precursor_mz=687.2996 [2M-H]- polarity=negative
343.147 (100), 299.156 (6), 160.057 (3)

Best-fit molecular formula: C19H21FN2O3. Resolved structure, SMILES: n1c(C)c(C(=O)N2CCCCC2CCC(=O)O)cc2ccc(F)cc12. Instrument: Bruker timsTOF Pro 2. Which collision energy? 40 eV. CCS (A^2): 246.3.
